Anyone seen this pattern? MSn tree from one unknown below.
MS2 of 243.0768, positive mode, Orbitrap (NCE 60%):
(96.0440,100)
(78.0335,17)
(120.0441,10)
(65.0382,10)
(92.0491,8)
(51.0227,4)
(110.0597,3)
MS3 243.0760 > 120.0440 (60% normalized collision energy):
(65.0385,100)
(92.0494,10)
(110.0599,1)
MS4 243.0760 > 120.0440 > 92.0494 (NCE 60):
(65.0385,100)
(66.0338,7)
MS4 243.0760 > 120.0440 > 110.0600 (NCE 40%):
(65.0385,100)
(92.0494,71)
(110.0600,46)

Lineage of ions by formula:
C13H11N2O3+ -(C6H5NO2)-> C7H6NO+ -(CO)-> C6H6N+
Note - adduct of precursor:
[M+H]+
What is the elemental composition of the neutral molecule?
C13H10N2O3
Structure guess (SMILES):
O=C(O)c1ccc(NC(=O)c2ccccn2)cc1
Exam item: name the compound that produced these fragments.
4-(pyridine-2-amido)benzoic acid
